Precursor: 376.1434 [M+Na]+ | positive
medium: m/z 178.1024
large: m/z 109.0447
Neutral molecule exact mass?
353.1540
Candidate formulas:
C20H20FN3O2 (+0.6 ppm), C14H25ClF5NO (-0.9 ppm), C17H21F2N3O3 (-2.6 ppm), C18H25FNO3P (-4.0 ppm), C19H25ClFNO2 (-4.5 ppm); 52 CHNOPSFCl formulas within 10 ppm
Based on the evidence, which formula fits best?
C20H20FN3O2
Give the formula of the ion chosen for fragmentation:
C20H20FN3NaO2+
What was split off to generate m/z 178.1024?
C9H7N2NaO2
Can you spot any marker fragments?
109.0447 = fluorobenzyl
Please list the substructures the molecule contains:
methoxy; tertiary amine; benzene ring; aryl fluoride
Annotation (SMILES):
COc1ccc(-c2nc(CN(Cc3ccccc3F)C3CC3)no2)cc1
Which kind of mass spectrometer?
Bruker timsTOF Pro 2
Energy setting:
40 eV
Collision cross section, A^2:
189.8
